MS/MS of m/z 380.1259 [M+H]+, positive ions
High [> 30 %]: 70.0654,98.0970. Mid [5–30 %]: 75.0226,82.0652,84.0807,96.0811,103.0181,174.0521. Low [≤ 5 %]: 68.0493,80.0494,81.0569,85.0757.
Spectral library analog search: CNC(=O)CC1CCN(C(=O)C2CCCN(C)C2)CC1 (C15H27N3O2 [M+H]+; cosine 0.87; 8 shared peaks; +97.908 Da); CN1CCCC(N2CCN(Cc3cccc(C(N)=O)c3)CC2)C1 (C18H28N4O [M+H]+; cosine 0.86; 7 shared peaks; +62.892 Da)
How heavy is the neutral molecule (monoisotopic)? 379.1177
Assigned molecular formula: C15H20F3N3O3S
Which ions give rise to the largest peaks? 174.0521 C8H7F3N+; 103.0181 C7H3O+; 98.0970 C6H12N+; 96.0811 C6H10N+; 84.0807 C5H10N+; 82.0652 C5H8N+; 75.0226 C6H3+; 70.0654 C4H8N+
Tentative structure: CN1CCCC(NS(=O)(=O)c2ccc(C(=O)NCC(F)(F)F)cc2)C1
Instrument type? Bruker timsTOF Pro 2
CE: 60 eV
Collision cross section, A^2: 197.6
